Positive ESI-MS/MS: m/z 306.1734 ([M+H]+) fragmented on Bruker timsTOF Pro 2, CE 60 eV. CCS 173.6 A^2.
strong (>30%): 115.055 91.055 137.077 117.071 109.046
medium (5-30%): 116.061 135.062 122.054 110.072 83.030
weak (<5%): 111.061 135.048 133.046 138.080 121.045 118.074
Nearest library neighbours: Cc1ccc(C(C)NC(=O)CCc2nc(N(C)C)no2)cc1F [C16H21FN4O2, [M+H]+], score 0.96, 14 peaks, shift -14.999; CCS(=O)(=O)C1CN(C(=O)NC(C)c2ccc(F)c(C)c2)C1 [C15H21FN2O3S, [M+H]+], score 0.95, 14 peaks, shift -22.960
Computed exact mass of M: 305.1652
Give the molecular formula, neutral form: C15H20FN5O
Informative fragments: 109.046 = fluorobenzyl
Annotation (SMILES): Cc1cc(F)ccc1C(C)n1cc(C(C)(C)NC(N)=O)nn1
